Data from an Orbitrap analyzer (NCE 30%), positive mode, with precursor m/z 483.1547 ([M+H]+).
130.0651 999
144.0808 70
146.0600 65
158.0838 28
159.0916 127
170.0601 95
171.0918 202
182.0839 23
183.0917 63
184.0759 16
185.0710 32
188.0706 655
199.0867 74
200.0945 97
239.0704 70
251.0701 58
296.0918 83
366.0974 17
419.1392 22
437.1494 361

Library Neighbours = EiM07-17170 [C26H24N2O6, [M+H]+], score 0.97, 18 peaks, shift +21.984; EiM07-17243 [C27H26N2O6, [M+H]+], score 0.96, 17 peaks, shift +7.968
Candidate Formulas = C28H22N2O6 (-0.8 ppm), C21H24F6N2O2S (+2.4 ppm), C12H29F2N8O4PS2 (+3.2 ppm), C16H34O12S2 (-3.6 ppm); 185 CHNOPSFCl formulas within 5 ppm
Formula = C28H22N2O6
Fragments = 437.1494 C27H21N2O4+; 296.0918 C17H14NO4+; 200.0945 C12H12N2O+; 188.0706 C11H10NO2+; 171.0918 C11H11N2+; 170.0601 C11H8NO+; 159.0916 C10H11N2+; 130.0651 C9H8N+
Rdbe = 19
Groups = carboxylic acid; amide; benzene ring; indole
Smiles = O=C(COc1ccc2c(-c3ccccc3)cc(=O)oc2c1)NC(Cc1c[nH]c2ccccc12)C(=O)O
